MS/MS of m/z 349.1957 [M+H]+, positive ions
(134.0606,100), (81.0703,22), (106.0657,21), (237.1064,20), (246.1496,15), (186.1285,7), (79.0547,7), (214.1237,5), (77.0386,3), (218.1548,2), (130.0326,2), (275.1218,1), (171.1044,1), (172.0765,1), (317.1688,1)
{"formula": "C19H28N2O2S", "diagnostic_ions": "77.0386 = phenyl", "groups": "amide, methoxy, aniline nitrogen, thioether, benzene ring", "name": "N-(4-methoxycyclohexyl)-2-methyl-3-(thiomorpholine-4-carbonyl)aniline", "smiles": "c1(C(=O)N2CCSCC2)cccc(NC2CCC(OC)CC2)c1C", "instrument": "Bruker timsTOF Pro 2", "collision_energy": "40 eV", "ccs": "190.8"}
